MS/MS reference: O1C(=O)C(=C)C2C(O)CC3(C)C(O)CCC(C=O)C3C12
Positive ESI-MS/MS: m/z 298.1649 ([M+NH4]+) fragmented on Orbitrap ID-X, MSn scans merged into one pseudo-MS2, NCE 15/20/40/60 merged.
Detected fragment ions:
ProductMz|Abundance [%]|Annotation
143.0856|20|C11H11+
171.1170|23|C13H15+
199.1119|52|C14H15O+
217.1227|31|C14H17O2+
227.1070|60|C15H15O2+
245.1174|76|C15H17O3+
263.1279|100|C15H19O4+
298.1653|57|
